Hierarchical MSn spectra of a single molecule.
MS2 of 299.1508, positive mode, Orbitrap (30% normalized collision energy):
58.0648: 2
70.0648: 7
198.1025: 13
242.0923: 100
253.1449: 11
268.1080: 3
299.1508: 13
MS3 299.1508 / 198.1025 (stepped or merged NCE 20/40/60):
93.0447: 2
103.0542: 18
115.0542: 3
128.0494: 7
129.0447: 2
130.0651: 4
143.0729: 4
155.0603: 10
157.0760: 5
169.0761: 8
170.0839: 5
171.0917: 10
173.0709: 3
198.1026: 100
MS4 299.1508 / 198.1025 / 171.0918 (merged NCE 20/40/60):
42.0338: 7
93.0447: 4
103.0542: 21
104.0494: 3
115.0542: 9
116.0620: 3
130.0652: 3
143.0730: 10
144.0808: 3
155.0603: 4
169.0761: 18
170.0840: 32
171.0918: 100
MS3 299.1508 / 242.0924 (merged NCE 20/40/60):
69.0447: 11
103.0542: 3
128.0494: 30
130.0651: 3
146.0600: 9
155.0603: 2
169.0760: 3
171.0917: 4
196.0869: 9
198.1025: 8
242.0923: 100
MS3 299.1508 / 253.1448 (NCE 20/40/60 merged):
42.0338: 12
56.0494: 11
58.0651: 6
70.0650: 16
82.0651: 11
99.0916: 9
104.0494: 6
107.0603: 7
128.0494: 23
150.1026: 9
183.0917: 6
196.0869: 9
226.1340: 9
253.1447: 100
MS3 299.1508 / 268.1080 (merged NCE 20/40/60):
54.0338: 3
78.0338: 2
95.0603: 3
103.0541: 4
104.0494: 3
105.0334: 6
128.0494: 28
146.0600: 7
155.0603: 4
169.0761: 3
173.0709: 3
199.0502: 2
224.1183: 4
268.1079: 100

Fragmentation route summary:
C16H19N4O2+, minus C4H7NO2 gives C12H12N3+, minus CHN gives C11H11N2+
C16H19N4O2+, minus C3H7N gives C13H12N3O2+
C16H19N4O2+, minus CH2O2 gives C15H17N4+
C16H19N4O2+, minus CH5N gives C15H14N3O2+
ADDUCT: [M+H]+
FORMULA: C16H18N4O2
SMILES: CN1CCN(c2nc(C(=O)O)cc(-c3ccccc3)n2)CC1
NAME: 2-(4-methylpiperazin-1-yl)-6-phenylpyrimidine-4-carboxylic acid
